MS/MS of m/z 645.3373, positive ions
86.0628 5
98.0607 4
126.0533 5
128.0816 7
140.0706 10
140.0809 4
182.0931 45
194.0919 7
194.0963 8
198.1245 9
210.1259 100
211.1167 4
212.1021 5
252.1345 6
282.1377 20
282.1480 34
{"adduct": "[2M+H]+", "formula": "C15H22N4O4", "fragments": "198.1245 C9H16N3O2+, 194.0919 C9H12N3O2+, 182.0931 C8H12N3O2+, 140.0706 C7H10NO2+, 128.0816 C5H10N3O+", "smiles": "CC(=O)N1CC(C(=O)N2CCOC(c3noc(C(C)C)n3)C2)C1", "instrument": "Bruker timsTOF Pro 2", "collision_energy": "60 eV", "ccs": "255.7"}
